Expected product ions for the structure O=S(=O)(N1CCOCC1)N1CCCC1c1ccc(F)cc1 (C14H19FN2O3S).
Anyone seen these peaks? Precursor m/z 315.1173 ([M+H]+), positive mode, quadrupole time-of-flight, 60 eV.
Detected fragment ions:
	75.0228 / 4.3
	83.0295 / 7.4
	86.0604 / 3.0
	95.0294 / 22.8
	101.0386 / 2.9
	109.0452 / 100.0
	115.0546 / 16.9
	121.0451 / 3.5
	122.0402 / 7.6
	127.0544 / 6.0
	128.0625 / 5.7
	129.0698 / 5.3
	133.0452 / 15.0
	134.0527 / 14.1
	135.0593 / 11.1
	146.0532 / 5.0
	147.0605 / 5.3
	149.0763 / 3.0
	164.0875 / 3.1
